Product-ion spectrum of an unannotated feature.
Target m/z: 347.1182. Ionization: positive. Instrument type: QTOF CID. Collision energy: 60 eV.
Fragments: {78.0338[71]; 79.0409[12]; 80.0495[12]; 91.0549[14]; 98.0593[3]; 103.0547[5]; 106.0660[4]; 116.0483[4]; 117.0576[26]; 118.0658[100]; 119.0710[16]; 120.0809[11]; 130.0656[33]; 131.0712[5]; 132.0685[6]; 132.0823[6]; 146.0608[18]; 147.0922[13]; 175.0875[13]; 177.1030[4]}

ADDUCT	[M+H]+
NEUTRAL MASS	346.1100
PRECURSOR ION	C16H19N4O3S+
FORMULA	C16H18N4O3S
RDBE	10
SMILES	CN1C(=O)CC(CNS(=O)(=O)c2cccnc2)C1c1cccnc1
